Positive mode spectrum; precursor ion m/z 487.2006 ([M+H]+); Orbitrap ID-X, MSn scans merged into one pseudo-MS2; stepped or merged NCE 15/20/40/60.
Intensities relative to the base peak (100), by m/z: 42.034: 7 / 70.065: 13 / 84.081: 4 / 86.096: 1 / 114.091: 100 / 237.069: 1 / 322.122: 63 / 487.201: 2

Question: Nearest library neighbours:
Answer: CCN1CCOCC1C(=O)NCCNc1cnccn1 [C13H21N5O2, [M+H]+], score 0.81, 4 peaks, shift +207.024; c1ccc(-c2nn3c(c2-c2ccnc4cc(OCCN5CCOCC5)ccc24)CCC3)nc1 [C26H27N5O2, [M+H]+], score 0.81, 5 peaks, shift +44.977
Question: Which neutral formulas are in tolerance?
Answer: C24H30N4O5S (-0.8 ppm), C17H27F5N8OS (-3.2 ppm), C16H34F3N2O9P (-4.3 ppm), C17H34ClF3N2O8 (-4.6 ppm); 149 CHNOPSFCl formulas within 5 ppm
Question: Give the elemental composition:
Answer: C24H30N4O5S
Question: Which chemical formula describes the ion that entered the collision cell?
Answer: C24H31N4O5S+
Question: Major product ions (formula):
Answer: 322.122 C15H20N3O3S+, 114.091 C6H12NO+, 84.081 C5H10N+, 70.065 C4H8N+, 42.034 C2H4N+
Question: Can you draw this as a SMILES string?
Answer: CCOC(=O)c1ccccc1NC(=O)CSc1nc(=O)n(CCN2CCOCC2)c2c1CCC2
